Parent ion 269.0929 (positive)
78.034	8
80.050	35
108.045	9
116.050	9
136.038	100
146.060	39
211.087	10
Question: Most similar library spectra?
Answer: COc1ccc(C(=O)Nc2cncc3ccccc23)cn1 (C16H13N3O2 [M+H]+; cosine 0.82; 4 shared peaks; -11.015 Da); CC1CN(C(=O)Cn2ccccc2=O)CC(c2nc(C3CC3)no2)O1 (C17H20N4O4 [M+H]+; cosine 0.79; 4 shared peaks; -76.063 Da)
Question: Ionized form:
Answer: [M+H-H2O]+
Question: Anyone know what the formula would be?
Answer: C15H14N2O4
Question: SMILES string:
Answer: O=C(O)Cc1ccccc1NC(=O)c1coc(C2CC2)n1
Question: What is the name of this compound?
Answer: 2-[2-(2-cyclopropyl-1,3-oxazole-4-amido)phenyl]acetic acid
Question: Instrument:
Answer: Bruker timsTOF Pro 2
Question: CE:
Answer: 40 eV
Question: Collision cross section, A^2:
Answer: 159.7
